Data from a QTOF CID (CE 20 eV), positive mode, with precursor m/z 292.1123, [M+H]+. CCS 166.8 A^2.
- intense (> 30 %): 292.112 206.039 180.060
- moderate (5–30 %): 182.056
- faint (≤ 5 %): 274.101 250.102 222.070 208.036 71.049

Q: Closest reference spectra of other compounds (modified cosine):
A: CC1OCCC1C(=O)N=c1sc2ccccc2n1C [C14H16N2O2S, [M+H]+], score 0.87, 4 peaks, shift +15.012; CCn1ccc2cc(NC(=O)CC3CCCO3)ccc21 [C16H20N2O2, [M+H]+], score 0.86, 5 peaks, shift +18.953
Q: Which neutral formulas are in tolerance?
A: C12H22NO3PS (-2.7 ppm), C14H17N3O2S (+3.0 ppm), C8H20Cl2FN5O (+7.3 ppm), C8H17ClF3N5O (-8.1 ppm); 35 CHNOPSFCl formulas within 10 ppm
Q: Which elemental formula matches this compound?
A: C14H17N3O2S
Q: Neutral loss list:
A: H2O (water) to 274.101
Q: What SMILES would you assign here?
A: Cn1cccc1-c1csc(NC(=O)CC2CCCO2)n1
